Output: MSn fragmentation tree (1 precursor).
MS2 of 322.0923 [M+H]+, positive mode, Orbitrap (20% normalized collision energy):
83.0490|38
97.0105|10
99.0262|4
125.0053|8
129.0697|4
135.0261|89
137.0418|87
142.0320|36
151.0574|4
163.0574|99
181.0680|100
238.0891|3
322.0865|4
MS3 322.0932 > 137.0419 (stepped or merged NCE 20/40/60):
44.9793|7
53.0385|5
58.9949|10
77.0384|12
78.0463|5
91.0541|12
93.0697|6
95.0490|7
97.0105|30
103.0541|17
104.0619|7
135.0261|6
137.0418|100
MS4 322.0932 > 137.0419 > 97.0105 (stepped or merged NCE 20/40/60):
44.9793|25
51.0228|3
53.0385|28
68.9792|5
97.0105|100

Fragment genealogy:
C16H20NO2S2+ -(C8H11NO2S)-> C8H9S+ -(C3H4)-> C5H5S+
Chemical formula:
C16H19NO2S2
Tentative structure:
C(NC(=O)c1cc(C)cs1)(c1cccs1)C1CCOCC1
